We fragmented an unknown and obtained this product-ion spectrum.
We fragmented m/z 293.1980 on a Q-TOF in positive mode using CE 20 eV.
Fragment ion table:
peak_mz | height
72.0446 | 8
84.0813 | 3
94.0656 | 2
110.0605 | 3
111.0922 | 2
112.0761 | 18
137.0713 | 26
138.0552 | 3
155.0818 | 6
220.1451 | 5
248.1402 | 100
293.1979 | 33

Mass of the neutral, [M+H]+ basis: 293.1980 - 1.0073 = 292.1907 Da
Searched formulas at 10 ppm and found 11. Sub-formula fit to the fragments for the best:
C8H24N10S +0.4 ppm, 61%
C12H25FN4O3 -1.2 ppm, 75%
C15H24N4O2 +2.7 ppm, 100%
C10H25ClN8 +5.7 ppm, 77%
Consensus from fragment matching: C15H24N4O2 (+2.7 ppm error, RDBE 6).
Explaining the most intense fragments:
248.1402 C13H18N3O2+, loss of dimethylamine or ethylamine (C2H7N)
220.1451 C12H18N3O+, loss of C3H7NO
137.0713 C7H9N2O+, loss of C8H16N2O
112.0761 C6H10NO+, loss of C9H15N3O
84.0813 C5H10N+, loss of C10H15N3O2; tetrahydropyridinium (piperidine type)
72.0446 C3H6NO+, loss of C12H19N3O
Product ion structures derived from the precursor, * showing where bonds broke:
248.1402 *C(=O)N1CCC(c2nc(C3CC3(C)C)no2)CC1
220.1451 *N1CCC(c2nc(C3CC3(C)C)no2)CC1
137.0713 *c1nc(C2CC2(C)C)no1
112.0761 *C(=O)N1CCC(*)CC1
Confirmed: CN(C)C(=O)N1CCC(c2nc(C3CC3(C)C)no2)CC1 (C15H24N4O2).
